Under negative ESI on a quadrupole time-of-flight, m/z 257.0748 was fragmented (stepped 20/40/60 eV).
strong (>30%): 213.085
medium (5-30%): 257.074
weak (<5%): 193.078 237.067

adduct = [M-H]-
candidate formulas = C11H12F2N2O3 (+1.9 ppm), C9H17F2O4P (-4.6 ppm), C9H9F3N6 (-7.8 ppm), C11H12F6 (-8.7 ppm); 27 CHNOPSFCl formulas within 10 ppm
formula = C11H12F2N2O3
fragments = 237.067 C11H10FN2O3-; 213.085 C10H11F2N2O-
rdbe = 6
smiles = n1ccc(C(=O)N(CC)CC(F)F)cc1C(=O)O
